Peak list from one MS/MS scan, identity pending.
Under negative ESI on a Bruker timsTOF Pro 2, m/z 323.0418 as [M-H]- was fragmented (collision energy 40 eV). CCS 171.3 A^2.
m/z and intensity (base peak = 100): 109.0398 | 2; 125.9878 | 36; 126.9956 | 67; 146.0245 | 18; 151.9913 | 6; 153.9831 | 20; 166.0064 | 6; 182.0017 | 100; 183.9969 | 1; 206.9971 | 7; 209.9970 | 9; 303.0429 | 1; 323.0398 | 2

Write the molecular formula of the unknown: C12H12ClF3N2O3
Structural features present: amide, phenol, benzene ring, trifluoromethyl, aryl chloride
SMILES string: CN(CC(F)(F)F)C(=O)CNC(=O)c1ccc(O)c(Cl)c1
